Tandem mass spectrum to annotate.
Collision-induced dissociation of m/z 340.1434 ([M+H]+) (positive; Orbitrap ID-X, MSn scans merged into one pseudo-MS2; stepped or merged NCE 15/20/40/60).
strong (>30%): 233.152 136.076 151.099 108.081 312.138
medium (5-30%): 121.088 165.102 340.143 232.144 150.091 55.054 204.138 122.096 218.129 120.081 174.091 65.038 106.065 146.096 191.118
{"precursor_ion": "C14H22N5O3S+", "formula": "C14H21N5O3S", "smiles": "c1(C)cnc(Cn2nnc(C(C)(C)S(C)(=O)=O)n2)c(C)c1OC"}
